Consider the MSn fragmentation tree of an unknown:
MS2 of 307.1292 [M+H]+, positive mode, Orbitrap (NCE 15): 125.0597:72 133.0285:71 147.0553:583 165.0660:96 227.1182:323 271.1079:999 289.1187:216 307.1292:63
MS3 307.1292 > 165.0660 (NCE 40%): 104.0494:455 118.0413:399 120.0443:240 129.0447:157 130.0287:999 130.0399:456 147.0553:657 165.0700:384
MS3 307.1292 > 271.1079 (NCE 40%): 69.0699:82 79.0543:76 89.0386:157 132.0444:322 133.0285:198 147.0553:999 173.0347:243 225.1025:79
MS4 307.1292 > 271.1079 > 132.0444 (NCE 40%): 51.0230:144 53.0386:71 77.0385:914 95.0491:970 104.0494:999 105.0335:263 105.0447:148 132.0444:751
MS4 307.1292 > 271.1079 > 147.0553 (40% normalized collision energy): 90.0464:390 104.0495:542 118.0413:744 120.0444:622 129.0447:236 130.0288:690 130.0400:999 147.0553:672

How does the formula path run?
C15H19N2O5+ -(C7H10O3)-> C8H9N2O2+
C15H19N2O5+ -(H4O2)-> C15H15N2O3+ -(C7H9NO2)-> C8H6NO+
C15H19N2O5+ -(H4O2)-> C15H15N2O3+ -(C7H8O2)-> C8H7N2O+
1. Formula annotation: C15H18N2O5
2. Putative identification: IDE1
3. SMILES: O=C(O)CCCCCC(=O)NN=Cc1ccccc1C(=O)O
